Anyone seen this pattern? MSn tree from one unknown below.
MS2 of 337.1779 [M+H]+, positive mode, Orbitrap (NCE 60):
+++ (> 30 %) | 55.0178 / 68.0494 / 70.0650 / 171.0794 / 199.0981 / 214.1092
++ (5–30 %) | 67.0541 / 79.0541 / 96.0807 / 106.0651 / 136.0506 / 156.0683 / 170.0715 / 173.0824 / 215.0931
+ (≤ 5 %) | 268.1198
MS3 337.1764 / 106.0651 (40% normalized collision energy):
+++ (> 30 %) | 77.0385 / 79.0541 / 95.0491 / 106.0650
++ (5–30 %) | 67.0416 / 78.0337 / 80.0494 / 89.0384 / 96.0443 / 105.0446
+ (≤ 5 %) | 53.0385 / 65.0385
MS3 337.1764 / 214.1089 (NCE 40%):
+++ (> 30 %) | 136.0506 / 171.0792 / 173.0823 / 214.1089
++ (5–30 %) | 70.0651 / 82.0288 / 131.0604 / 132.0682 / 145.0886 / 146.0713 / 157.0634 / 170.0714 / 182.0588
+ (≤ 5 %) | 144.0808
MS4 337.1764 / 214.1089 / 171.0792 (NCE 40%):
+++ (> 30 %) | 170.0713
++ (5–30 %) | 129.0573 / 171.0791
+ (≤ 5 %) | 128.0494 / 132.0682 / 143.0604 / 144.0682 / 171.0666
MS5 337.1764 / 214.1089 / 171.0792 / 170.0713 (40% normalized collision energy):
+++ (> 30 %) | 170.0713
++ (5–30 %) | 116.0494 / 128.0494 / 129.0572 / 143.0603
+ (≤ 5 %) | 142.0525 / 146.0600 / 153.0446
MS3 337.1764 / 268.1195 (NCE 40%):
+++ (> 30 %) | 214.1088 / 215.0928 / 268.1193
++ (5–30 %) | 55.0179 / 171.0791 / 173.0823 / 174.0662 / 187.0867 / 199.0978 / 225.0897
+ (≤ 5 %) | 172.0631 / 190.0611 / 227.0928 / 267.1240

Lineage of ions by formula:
C18H21N6O+, minus C7H9NO gives C11H12N5+, minus CH3N2 gives C10H9N3+, minus H gives C10H8N3+
C18H21N6O+, minus C4H7N gives C14H14N5O+
1. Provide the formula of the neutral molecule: C18H20N6O
2. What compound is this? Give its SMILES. c1c(C)nn(-c2ccc(-c3noc(C4CC45CCNC5)n3)cn2)c1C
